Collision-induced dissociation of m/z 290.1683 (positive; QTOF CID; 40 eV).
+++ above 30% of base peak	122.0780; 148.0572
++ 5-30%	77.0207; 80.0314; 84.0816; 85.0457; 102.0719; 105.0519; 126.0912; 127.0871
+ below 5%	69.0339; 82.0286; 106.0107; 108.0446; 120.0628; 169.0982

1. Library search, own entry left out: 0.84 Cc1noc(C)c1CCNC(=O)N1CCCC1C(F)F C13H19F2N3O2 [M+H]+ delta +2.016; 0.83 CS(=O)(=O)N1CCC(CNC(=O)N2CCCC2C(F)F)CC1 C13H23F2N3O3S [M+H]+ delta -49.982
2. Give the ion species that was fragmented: [M+H]+
3. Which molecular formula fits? C13H21F2N3O2
4. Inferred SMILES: CC(=O)N1CCC(NC(=O)N2CCCC2C(F)F)CC1
5. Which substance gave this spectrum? (2S)-N-(1-acetylpiperidin-4-yl)-2-(difluoromethyl)pyrrolidine-1-carboxamide
